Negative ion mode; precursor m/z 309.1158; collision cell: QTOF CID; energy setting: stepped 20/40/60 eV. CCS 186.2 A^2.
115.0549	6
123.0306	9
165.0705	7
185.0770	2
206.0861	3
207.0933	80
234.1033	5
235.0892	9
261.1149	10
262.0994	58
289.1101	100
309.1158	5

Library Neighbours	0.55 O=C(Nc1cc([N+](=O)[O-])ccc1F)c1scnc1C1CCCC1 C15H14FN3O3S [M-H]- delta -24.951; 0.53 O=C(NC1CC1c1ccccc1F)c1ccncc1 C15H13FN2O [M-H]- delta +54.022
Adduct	[M-H]-
Formula	C17H15FN4O
Name	3-fluoro-4'-methyl-N-[(4H-1,2,4-triazol-3-yl)methyl]-[1,1'-biphenyl]-4-carboxamide
Smiles	Cc1ccc(-c2ccc(C(=O)NCc3nnc[nH]3)c(F)c2)cc1
